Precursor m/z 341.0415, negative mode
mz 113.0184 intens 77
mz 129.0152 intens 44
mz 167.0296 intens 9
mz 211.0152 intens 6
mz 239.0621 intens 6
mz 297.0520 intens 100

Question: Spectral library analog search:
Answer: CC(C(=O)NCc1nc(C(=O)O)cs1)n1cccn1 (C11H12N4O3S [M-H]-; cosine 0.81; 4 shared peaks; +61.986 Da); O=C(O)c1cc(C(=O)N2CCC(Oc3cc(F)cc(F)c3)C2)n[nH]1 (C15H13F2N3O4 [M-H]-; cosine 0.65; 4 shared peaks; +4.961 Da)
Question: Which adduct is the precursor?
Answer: [M-H]-
Question: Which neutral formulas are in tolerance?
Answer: C14H12F2N2O4S (+0.6 ppm), C25H10S (-4.5 ppm), C15H13F2O5P (+5.6 ppm), C18H4F2N6 (+6.5 ppm), C11H12FN6O2PS (+6.9 ppm); 126 CHNOPSFCl formulas within 10 ppm
Question: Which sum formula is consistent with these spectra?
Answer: C14H12F2N2O4S
Question: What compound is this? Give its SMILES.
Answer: CC(Oc1ccc(F)c(F)c1)C(=O)NCc1nc(C(=O)O)cs1
Question: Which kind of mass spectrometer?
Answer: Bruker timsTOF Pro 2
Question: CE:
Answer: 20 eV
Question: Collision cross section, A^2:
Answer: 180.0
